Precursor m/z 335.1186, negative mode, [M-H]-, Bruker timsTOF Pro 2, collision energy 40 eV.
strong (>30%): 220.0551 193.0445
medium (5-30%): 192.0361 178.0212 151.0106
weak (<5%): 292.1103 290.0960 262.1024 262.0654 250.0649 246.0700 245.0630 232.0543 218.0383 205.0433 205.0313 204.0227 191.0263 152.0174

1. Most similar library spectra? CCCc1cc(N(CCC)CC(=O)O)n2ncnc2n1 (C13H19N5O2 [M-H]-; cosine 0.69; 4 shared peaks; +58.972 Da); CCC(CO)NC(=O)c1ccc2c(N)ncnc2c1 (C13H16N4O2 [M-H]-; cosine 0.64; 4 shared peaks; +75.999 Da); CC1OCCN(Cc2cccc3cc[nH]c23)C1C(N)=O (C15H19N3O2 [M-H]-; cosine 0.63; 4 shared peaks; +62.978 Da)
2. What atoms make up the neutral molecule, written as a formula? C15H20N4O3S
3. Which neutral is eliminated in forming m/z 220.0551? C5H9NO2
4. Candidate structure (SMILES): Cc1sc2nc(CN3CCOC(C)C3C(N)=O)[nH]c(=O)c2c1C
5. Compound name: (2R,3S)-4-({5,6-dimethyl-4-oxo-3H,4H-thieno[2,3-d]pyrimidin-2-yl}methyl)-2-methylmorpholine-3-carboxamide
